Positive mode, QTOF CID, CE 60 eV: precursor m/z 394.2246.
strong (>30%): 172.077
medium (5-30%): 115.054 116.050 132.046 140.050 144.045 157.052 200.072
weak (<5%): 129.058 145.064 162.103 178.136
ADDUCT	[M+H]+
FORMULA	C22H27N5O2
SMILES	C1(NC(=O)c2cc3ccc(OC)cc3nc2C)CCCN(c2cc(C)nn2C)C1
NAME	N-[1-(1,3-dimethyl-1H-pyrazol-5-yl)piperidin-3-yl]-7-methoxy-2-methylquinoline-3-carboxamide
